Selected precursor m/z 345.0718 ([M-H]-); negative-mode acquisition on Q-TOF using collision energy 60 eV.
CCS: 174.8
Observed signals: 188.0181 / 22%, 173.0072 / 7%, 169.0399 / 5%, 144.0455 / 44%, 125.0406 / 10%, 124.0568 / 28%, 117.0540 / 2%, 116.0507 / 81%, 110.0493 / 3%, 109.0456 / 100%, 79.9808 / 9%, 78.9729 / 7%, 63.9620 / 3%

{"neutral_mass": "346.0787", "precursor_ion": "C17H14FN2O3S-", "fragments": "144.0455 C9H6NO-, 116.0507 C8H6N-, 109.0456 C7H6F-, 79.9808 H2NO2S-, 78.9729 HNO2S-", "formula": "C17H15FN2O3S", "rdbe": "11", "groups": "sulfonamide; benzene ring; pyridine; aryl fluoride", "smiles": "Cc1cc(S(=O)(=O)NCc2cc(=O)[nH]c3ccccc23)ccc1F", "name": "4-fluoro-3-methyl-N-[(2-oxo-1,2-dihydroquinolin-4-yl)methyl]benzene-1-sulfonamide"}
